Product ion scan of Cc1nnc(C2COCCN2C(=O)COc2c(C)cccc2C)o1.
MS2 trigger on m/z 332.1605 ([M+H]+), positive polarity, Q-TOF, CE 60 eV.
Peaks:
{135.081, 3}; {127.063, 5}; {105.070, 100}; {103.055, 18}; {98.061, 5}; {91.055, 3}; {86.060, 5}; {85.053, 4}; {79.054, 30}; {77.039, 24}; {70.029, 10}.
